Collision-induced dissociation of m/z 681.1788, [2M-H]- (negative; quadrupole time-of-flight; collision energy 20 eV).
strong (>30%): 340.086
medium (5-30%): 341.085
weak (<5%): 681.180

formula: C15H19NO6S
fragments: 340.086 C15H18NO6S-
